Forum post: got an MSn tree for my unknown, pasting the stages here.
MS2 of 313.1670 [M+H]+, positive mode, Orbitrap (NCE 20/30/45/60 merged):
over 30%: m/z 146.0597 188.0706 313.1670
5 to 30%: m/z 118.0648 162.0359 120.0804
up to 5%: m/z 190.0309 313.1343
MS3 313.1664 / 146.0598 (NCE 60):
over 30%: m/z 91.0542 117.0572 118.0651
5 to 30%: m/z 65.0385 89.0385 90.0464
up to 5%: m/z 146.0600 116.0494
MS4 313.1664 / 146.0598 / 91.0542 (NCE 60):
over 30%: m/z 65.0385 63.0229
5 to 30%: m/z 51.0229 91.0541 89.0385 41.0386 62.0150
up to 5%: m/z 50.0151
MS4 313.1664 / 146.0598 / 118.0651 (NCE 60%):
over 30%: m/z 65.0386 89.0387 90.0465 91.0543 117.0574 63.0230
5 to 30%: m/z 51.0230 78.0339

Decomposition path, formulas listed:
C17H21N4O2+, minus C8H13N3O gives C9H8NO+, minus C2HNO gives C7H7+
C17H21N4O2+, minus C8H13N3O gives C9H8NO+, minus CO gives C8H8N+
formula	C17H20N4O2
smiles	CCc1nn(C)cc1NC(=O)c1ccc2c(c1)CCN2C(C)=O
